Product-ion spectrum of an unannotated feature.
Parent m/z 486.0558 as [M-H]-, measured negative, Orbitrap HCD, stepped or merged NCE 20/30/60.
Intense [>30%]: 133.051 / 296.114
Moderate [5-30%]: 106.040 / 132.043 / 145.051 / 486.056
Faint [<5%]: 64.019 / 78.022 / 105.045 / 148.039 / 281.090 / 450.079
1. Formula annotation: C22H19Cl2N5O2S
2. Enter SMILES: COc1ccc(C(=O)NCCc2nnc3ccc(SCc4ccc(Cl)cc4Cl)nn23)cc1
